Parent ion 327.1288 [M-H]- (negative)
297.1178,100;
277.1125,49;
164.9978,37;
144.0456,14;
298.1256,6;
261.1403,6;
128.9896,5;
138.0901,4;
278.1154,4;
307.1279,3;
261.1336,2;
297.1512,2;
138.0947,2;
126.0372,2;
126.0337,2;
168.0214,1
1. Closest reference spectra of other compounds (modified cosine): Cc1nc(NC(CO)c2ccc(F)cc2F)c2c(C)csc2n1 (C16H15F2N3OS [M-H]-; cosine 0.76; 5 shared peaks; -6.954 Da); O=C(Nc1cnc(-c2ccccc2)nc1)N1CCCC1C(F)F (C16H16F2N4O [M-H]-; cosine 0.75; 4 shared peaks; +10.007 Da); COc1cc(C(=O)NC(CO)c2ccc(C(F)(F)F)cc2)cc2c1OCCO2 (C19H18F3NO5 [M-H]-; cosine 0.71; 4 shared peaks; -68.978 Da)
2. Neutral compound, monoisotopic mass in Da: 328.1354
3. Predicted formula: C16H22ClFN2O2
4. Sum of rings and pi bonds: 6
5. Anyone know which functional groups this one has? amide, alcohol, tertiary amine, benzene ring, piperidine, aryl fluoride, aryl chloride
6. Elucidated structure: CN1CCC(CC(=O)NC(CO)c2cccc(Cl)c2F)CC1
7. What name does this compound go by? N-[1-(3-chloro-2-fluorophenyl)-2-hydroxyethyl]-2-(1-methylpiperidin-4-yl)acetamide
8. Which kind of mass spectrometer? Bruker timsTOF Pro 2
9. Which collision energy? 20/40/60 eV combined
10. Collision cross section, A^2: 181.8
